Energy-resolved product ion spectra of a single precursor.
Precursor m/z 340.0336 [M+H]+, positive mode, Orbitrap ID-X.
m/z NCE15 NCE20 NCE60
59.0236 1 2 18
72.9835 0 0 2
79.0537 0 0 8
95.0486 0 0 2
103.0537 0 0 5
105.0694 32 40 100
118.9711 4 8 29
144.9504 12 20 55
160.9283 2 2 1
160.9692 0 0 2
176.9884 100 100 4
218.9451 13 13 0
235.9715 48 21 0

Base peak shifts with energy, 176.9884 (C5H6ClN2OS+) first, then 105.0694 (C8H9+) at the top of the ramp.
{"fragments": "235.9715 C6H7ClN3OS2+; 218.9451 C6H4ClN2OS2+; 176.9884 C5H6ClN2OS+; 144.9504 C5H2ClOS+; 118.9711 C4H4ClS+; 105.0694 C8H9+; 59.0236 CH3N2O+", "formula": "C14H14ClN3OS2", "class": "Thiophenes / Thiophene carboxylic acids and derivatives", "smiles": "CC(NC(=S)NNC(=O)c1ccc(Cl)s1)c1ccccc1"}
